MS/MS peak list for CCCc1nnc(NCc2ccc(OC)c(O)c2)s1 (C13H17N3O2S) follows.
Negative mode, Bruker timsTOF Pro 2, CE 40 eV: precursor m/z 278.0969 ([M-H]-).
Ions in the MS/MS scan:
data = [(72.9861, 26), (93.0330, 8), (117.0460, 6), (118.0276, 4), (121.0297, 100), (142.0446, 94), (154.0094, 5), (161.0334, 9)]
Collision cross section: 174.1
